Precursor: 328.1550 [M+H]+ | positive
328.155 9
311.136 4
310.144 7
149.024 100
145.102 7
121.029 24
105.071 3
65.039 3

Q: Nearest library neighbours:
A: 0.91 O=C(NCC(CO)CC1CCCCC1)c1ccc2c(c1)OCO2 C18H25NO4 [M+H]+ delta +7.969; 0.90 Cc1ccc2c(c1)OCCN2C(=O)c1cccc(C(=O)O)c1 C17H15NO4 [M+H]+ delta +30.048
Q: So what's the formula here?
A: C19H21NO4
Q: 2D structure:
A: Cc1ccc(CC(CO)CNC(=O)c2ccc3c(c2)OCO3)cc1
Q: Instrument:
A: Bruker timsTOF Pro 2
Q: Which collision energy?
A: stepped 20/40/60 eV
Q: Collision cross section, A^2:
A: 173.4
